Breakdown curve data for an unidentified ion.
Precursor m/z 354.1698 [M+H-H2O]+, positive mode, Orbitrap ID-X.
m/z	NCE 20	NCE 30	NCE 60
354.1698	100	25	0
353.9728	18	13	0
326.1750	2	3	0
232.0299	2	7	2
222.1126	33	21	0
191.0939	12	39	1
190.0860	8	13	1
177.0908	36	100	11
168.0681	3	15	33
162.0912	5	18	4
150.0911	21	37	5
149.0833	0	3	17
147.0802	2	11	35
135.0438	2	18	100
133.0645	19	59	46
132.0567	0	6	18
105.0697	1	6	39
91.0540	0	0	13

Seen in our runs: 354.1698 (C21H24NO4+) tops the low-energy scan, 135.0438 (C8H7O2+) tops the high-energy scan.
{"fragments": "222.1126 C12H16NO3+; 191.0939 C11H13NO2+; 190.0860 C11H12NO2+; 177.0908 C11H13O2+; 162.0912 C10H12NO+; 150.0911 C9H12NO+; 149.0833 C9H11NO+; 147.0802 C10H11O+", "formula": "C21H25NO5", "smiles": "CC1(C)Cc2cccc(OCC(=O)NCC3(O)CCCc4occc43)c2O1"}
